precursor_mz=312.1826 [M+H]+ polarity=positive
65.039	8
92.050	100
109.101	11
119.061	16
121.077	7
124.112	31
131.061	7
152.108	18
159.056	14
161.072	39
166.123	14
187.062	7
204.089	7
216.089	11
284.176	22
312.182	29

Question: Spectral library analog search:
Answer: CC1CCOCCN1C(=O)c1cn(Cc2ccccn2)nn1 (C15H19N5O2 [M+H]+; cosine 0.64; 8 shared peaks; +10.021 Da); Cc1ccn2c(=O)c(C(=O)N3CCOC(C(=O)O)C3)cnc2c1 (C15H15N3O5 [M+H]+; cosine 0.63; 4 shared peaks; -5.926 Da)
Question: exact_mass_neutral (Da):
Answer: 311.1746
Question: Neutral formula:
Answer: C17H21N5O
Question: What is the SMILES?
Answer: O=C(c1cn(Cc2cccnc2)nn1)N1CCC2CCCCC21
Question: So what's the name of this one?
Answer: 1-{1-[(pyridin-3-yl)methyl]-1H-1,2,3-triazole-4-carbonyl}-octahydro-1H-indole
Question: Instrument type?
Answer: Bruker timsTOF Pro 2
Question: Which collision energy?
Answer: stepped 20/40/60 eV
Question: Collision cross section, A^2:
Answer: 177.4
